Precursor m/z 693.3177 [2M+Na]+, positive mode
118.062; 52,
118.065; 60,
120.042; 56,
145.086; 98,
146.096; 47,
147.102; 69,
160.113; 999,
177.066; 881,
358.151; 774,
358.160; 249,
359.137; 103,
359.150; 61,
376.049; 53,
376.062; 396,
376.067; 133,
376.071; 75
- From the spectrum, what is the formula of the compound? C20H21N3O2
- What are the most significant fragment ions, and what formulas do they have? 177.066 C9H9N2O2+; 160.113 C11H14N+; 146.096 C10H12N+; 118.065 C8H8N+
- Putative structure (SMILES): COc1ccccc1-c1nnc(CNc2cccc3c2CCCC3)o1
- Instrument: Bruker timsTOF Pro 2
- Energy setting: 60 eV
- Collision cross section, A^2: 250.6
